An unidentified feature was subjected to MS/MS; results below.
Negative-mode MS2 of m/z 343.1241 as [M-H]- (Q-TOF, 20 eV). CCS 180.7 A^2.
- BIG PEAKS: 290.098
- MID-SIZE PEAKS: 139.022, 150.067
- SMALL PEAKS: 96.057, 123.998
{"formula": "C17H20N4O2S", "name": "N-[1-(2-cyanoethyl)-3-methyl-1H-pyrazol-5-yl]-2-[(4-methoxyphenyl)sulfanyl]propanamide", "smiles": "COc1ccc(SC(C)C(=O)Nc2cc(C)nn2CCC#N)cc1"}
